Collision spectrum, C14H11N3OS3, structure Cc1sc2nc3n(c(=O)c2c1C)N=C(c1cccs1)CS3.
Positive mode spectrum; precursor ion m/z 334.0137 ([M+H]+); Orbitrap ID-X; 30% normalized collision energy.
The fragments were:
166.032, 100; 275.031, 44; 334.014, 23 C14H12N3OS3+; 225.015, 21 C9H9N2OS2+; 191.027, 4; 79.021, 2
